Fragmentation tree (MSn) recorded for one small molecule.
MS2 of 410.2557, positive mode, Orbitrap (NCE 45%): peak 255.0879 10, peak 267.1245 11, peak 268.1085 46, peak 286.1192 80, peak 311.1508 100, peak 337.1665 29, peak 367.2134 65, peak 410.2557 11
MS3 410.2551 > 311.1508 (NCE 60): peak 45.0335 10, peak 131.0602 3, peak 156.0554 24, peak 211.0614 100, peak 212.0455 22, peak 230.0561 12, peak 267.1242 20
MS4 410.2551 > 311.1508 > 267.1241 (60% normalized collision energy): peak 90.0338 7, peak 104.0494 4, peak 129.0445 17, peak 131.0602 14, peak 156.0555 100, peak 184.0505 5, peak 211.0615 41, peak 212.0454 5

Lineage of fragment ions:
C23H32N5O2+ -(C6H13N)-> C17H19N4O2+ -(C2H4O)-> C15H15N4O+
{"adduct": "[M+H]+", "formula": "C23H31N5O2", "name": "5-(2-METHYLPROPYL)-2-[4-(2-METHYLPROPYL)PIPERAZINE-1-CARBONYL]-4H,5H-PYRAZOLO[1,5-A]QUINOXALIN-4-ONE", "smiles": "CC(C)CN1CCN(C(=O)c2cc3c(=O)n(CC(C)C)c4ccccc4n3n2)CC1"}
